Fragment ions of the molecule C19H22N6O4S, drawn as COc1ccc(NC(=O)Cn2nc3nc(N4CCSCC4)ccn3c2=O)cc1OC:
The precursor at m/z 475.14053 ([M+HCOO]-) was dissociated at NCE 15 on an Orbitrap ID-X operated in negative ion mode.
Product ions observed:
ABUNDANT [30-100%]: 44.99757, 429.13269 | LESS ABUNDANT [5-30%]: 135.06702
